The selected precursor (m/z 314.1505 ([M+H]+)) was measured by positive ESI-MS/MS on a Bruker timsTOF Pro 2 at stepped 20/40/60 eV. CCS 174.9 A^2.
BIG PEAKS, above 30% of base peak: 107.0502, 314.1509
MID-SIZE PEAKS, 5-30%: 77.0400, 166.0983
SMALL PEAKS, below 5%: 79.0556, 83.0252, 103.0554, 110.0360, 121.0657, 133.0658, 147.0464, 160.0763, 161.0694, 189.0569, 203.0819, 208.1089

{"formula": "C17H19N3O3", "smiles": "c1(O)ccc(CCc2nc(-c3coc(C(C)(C)C)n3)no2)cc1", "name": "4-{2-[3-(2-tert-butyl-1,3-oxazol-4-yl)-1,2,4-oxadiazol-5-yl]ethyl}phenol"}
